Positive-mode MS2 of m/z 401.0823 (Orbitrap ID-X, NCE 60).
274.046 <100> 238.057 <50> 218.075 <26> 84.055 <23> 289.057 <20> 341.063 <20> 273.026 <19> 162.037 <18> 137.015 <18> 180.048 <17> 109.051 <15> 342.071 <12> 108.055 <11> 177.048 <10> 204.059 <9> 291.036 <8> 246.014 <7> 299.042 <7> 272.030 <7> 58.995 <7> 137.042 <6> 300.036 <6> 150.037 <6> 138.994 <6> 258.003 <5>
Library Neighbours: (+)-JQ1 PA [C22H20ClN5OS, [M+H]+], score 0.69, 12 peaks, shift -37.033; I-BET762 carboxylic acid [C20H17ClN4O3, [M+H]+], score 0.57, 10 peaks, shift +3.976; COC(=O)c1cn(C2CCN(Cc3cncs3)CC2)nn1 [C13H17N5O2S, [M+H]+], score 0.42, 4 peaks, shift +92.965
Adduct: [M+H]+
Neutral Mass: 400.0761
Candidate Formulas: C22H15F3O2S (+1.3 ppm), C19H17ClN4O2S (-2.6 ppm), C19H22ClFO2S2 (+4.1 ppm); 116 CHNOPSFCl formulas within 5 ppm
Formula: C19H17ClN4O2S
Precursor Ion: C19H18ClN4O2S+
Fragments: 341.063 C17H14ClN4S+; 274.046 C15H13ClNS+; 218.075 C11H12N3S+; 180.048 C9H10NOS+; 177.048 C9H9N2S+; 162.037 C9H8NS+; 108.055 C5H6N3+; 84.055 C3H6N3+
Smiles: n1nc(C)n2c1C(CC(=O)O)N=C(c1ccc(Cl)cc1)c1c-2sc(C)c1C
